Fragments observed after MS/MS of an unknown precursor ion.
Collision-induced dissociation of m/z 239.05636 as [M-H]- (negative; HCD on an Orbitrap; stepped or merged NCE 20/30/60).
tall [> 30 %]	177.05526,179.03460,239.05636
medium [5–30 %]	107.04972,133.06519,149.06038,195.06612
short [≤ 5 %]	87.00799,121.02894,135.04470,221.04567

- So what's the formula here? C11H12O6
- Any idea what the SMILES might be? O=C(O)CC(O)(Cc1ccc(O)cc1)C(=O)O
- Record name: Eucomic acid
- Most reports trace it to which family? Fabaceae
